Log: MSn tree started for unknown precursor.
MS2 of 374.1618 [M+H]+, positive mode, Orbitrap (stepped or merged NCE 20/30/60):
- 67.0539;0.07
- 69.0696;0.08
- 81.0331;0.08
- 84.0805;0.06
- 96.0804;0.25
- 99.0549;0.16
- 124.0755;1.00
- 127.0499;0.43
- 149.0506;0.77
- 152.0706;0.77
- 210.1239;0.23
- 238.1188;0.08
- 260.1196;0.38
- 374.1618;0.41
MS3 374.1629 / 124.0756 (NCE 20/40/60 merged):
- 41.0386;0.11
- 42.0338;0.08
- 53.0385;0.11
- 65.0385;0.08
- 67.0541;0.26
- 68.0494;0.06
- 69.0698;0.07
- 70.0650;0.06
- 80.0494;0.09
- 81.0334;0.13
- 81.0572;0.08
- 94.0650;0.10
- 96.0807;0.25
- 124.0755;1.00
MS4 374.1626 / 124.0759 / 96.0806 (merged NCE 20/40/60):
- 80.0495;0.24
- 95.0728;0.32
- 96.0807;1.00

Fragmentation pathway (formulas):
C18H21FN5O3+, minus C11H11FN4O2 gives C7H10NO+, minus CO gives C6H10N+
Question: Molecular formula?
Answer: C18H20FN5O3
Question: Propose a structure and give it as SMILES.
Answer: O=C(CN1CCCC(c2nc(-c3ccc(F)cc3)no2)C1)N1CCNC1=O
Question: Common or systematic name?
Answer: 1-(2-{3-[3-(4-fluorophenyl)-1,2,4-oxadiazol-5-yl]piperidin-1-yl}acetyl)imidazolidin-2-one
